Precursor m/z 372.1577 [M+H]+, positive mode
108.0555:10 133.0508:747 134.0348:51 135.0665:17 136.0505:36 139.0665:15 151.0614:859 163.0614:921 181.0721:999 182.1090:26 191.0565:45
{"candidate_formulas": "C17H18FN7O2 (-0.5 ppm), C17H26NO6P (+1.7 ppm), C16H22FN3O6 (+3.1 ppm), C16H31ClFNOS2 (-4.1 ppm), C10H23F2N9S2 (+4.9 ppm); 41 CHNOPSFCl formulas within 5 ppm", "formula": "C17H18FN7O2", "precursor_ion": "C17H19FN7O2+", "fragments": "191.0565 C8H7N4O2+, 163.0614 C7H7N4O+, 151.0614 C6H7N4O+, 134.0348 C6H4N3O+, 133.0508 C6H5N4+", "groups": "amide; pyridine; piperazine; pyrazole; pyrimidine; aryl fluoride", "smiles": "C(C(=O)N1CCN(c2cncc(F)c2)CC1)n1cnc2c(cnn2C)c1=O", "instrument": "Orbitrap ID-X", "collision_energy": "NCE 60"}
